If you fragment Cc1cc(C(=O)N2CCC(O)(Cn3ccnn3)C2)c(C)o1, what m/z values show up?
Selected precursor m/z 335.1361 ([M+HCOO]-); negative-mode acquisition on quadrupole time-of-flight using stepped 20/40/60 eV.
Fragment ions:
68.025[0.49] (C2H2N3-);
93.033[0.05] (C6H5O-);
121.029[0.12] (C7H5O2-);
122.020[0.04];
123.045[0.06] (C7H7O2-);
187.065[0.17];
188.073[0.33] (C11H10NO2-);
206.081[1.00] (C11H12NO3-);
275.077[0.10];
290.114[0.15];
335.136[0.06]
